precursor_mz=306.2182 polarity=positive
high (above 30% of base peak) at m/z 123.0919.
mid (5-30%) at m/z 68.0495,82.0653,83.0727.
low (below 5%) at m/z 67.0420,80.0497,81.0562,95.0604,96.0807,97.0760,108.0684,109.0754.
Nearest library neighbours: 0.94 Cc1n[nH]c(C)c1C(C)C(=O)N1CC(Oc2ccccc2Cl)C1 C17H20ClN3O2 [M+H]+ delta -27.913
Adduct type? [M+H]+
Formulas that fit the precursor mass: C14H28FN3O3 (-1.8 ppm), C17H27N3O2 (+2.0 ppm), C16H32ClNO2 (-4.0 ppm), C12H28ClN7 (+4.8 ppm), C12H25F2N7 (-9.9 ppm); 10 CHNOPSFCl formulas within 10 ppm
Write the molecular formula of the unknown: C17H27N3O2
Report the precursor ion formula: C17H28N3O2+
Major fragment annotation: 123.0919 C7H11N2+, 108.0684 C6H8N2+, 97.0760 C5H9N2+, 83.0727 C5H9N+, 82.0653 C5H8N+, 80.0497 C5H6N+, 68.0495 C4H6N+, 67.0420 C4H5N+
Total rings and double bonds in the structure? 6
Which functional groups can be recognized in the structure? amide; pyrrolidine; pyrazole
Structure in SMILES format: Cc1n[nH]c(C)c1C(C)C(=O)N1CCC(C2CCOCC2)C1
Instrument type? Bruker timsTOF Pro 2
Energy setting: 60 eV
Collision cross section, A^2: 186.7
